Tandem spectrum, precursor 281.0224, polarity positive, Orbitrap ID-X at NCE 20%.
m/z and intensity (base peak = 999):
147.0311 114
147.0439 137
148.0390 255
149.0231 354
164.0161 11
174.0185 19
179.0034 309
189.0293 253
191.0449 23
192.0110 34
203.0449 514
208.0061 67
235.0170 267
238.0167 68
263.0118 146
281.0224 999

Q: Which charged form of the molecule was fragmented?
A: [M+H]+
Q: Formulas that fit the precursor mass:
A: C11H8N2O5S (-1.0 ppm), C8H12ClF3O3S (+1.2 ppm), C17H6F2S (-2.5 ppm); 30 CHNOPSFCl formulas within 5 ppm
Q: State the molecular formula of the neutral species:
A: C11H8N2O5S
Q: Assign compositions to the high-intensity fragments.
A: 263.0118 C11H7N2O4S+; 235.0170 C10H7N2O3S+; 189.0293 C9H5N2O3+
Q: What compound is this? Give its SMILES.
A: c1cc(-c2nnc(SCC(=O)O)o2)cc2c1OCO2
